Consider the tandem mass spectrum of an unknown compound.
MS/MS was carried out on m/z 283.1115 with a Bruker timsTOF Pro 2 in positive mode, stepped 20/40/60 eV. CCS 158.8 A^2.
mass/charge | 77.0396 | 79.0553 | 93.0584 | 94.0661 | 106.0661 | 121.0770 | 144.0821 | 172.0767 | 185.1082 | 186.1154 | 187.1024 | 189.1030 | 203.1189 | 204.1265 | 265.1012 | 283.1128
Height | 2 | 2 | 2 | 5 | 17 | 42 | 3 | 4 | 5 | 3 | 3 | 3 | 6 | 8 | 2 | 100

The [M+H]+ assignment implies a neutral mass of 283.1115 - 1.0073 = 282.1042 Da.
formula_candidates=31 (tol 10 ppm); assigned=C13H18N2O3S; error=+1.5 ppm; rdbe=6
Diagnostic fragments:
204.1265 C12H16N2O+, loss of CH3O2S
203.1189 C12H15N2O+, loss of CH4O2S
185.1082 C12H13N2+, loss of CH6O3S
172.0767 C11H10NO+, loss of C2H9NO2S
121.0770 C7H9N2+, loss of C6H10O3S
106.0661 C7H8N+, loss of C6H11NO3S
94.0661 C6H8N+, loss of C7H11NO3S
Verdict: Cc1cccnc1CNC(=O)C1(S(C)(=O)=O)CCC1 (formula C13H18N2O3S).
